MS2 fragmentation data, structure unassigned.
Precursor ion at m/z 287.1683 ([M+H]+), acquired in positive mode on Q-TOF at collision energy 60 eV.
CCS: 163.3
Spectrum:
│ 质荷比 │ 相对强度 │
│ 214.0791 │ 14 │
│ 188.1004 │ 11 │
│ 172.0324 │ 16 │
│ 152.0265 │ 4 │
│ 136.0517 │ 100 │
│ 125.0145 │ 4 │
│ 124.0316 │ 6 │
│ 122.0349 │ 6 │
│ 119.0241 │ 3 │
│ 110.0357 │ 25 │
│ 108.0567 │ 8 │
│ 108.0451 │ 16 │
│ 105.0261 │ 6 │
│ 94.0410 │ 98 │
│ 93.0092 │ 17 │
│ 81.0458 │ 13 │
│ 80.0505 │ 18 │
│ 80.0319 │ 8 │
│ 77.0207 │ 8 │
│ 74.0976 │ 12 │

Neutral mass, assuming [M+H]+: 287.1683 - 1.0073 = 286.1610 Da.
For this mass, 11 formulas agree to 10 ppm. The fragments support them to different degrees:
C13H20F2N4O +1.8 ppm, 97%
C15H26O3S +2.6 ppm, 59%
C11H25F2N2O2P -4.0 ppm, 67%
C12H25ClF2N2O -4.6 ppm, 65%
C16H19FN4 +5.8 ppm, 51%
On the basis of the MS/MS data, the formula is C13H20F2N4O (+1.8 ppm; 5 rings and double bonds).
Taking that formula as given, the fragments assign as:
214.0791 C9H10F2N3O+, loss of diethylamine (C4H11N)
188.1004 C8H12F2N3+, loss of C5H9NO
172.0324 C6H4F2N3O+, loss of C7H17N
152.0265 C6H3FN3O+, loss of C7H18FN
136.0517 C6H6N3O+, loss of C7H15F2N
110.0357 C4H4N3O+, loss of C9H17F2N
93.0092 C4HN2O+, loss of C9H20F2N2
77.0207 C3H3F2+, loss of C10H18N4O
74.0976 C4H12N+, loss of C9H9F2N3O
The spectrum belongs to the C13H20F2N4O compound CCN(CC)C(=O)c1cnn2c1NC(C)CC2C(F)F.
